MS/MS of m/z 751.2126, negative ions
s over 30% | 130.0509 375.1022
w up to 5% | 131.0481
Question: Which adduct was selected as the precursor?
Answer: [2M-H]-
Question: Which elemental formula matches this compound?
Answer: C18H20N2O5S
Question: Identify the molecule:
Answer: 4-{2-[2-(4-ethoxyphenyl)-1,3-thiazol-4-yl]acetyl}morpholine-2-carboxylic acid
Question: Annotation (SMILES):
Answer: CCOc1ccc(-c2nc(CC(=O)N3CCOC(C(=O)O)C3)cs2)cc1
Question: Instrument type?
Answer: Bruker timsTOF Pro 2
Question: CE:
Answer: 40 eV
Question: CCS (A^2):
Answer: 259.0
